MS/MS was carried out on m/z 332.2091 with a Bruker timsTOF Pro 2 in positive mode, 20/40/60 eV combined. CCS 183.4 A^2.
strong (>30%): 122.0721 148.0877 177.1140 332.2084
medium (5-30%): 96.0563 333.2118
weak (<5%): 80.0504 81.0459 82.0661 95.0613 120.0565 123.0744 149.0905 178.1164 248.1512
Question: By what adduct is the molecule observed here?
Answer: [M+H]+
Question: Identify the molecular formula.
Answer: C17H25N5O2
Question: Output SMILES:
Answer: O=C(CN1CCN(c2cccnn2)CC1)N1CCOCC1C1CC1
